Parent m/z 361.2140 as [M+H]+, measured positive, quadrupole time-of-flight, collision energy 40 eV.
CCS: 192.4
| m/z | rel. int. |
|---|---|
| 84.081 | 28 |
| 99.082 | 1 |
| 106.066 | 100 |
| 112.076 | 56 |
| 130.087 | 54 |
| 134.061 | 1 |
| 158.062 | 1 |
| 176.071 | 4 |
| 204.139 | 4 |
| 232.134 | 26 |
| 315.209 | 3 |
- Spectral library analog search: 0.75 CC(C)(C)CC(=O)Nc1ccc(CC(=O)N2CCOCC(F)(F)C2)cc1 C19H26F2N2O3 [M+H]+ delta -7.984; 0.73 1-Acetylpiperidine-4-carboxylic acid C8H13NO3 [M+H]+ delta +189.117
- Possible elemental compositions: C13H25F5N6 (+1.8 ppm), C20H28N2O4 (+5.0 ppm), C15H28F4N2O3 (+8.7 ppm), C22H29FO3 (-9.3 ppm), C10H30Cl2N10 (+9.8 ppm); 43 CHNOPSFCl formulas within 10 ppm
- Predicted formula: C20H28N2O4
- Notable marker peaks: 84.081 = tetrahydropyridinium (piperidine type)
- Please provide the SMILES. CC(C)(C)CC(=O)Nc1ccc(CC(=O)N2CCCC(C(=O)O)C2)cc1
